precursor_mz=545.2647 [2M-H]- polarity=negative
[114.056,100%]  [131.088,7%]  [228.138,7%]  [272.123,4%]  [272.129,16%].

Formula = C16H19NO3
Fragments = 272.129 C16H18NO3-; 228.138 C15H18NO-; 131.088 C10H11-; 114.056 C5H8NO2-
Name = 1-(1,2,3,4-tetrahydronaphthalene-1-carbonyl)pyrrolidine-3-carboxylic acid
Smiles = O=C(O)C1CCN(C(=O)C2CCCc3ccccc32)C1
Instrument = Bruker timsTOF Pro 2
Collision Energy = 60 eV
Ccs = 232.1
